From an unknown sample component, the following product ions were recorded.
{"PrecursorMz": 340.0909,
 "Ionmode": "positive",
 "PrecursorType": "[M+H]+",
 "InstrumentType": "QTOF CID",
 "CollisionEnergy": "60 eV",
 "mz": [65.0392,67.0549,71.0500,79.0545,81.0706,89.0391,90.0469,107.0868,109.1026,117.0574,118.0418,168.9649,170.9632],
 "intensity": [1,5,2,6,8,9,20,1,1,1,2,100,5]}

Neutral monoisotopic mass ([M+H]+): 340.0909 - 1.0073 = 339.0836 Da
Allowing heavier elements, C16H22BrNO2 fits at +0.7 ppm (RDBE 6).
So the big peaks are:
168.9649 C7H6Br+, loss of C9H17NO2
90.0469 C7H6+, loss of C9H17BrNO2
89.0391 C7H5+, loss of C9H18BrNO2
81.0706 C6H9+, loss of C10H14BrNO2
79.0545 C6H7+, loss of C10H16BrNO2
Putative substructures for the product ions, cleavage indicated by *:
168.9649 *Cc1ccccc1Br
90.0469 *Cc1ccccc1*
89.0391 *Cc1ccccc1*
79.0545 *c1ccccc1*
Taken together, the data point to CC(C)C1CC(NC(=O)Cc2ccccc2Br)CCO1 (C16H22BrNO2).
